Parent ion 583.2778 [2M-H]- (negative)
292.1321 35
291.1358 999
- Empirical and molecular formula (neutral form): C15H20N2O4
- Major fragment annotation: 291.1358 C15H19N2O4-
- MS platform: Bruker timsTOF Pro 2
- Energy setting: 20 eV
- Collision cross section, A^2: 238.2
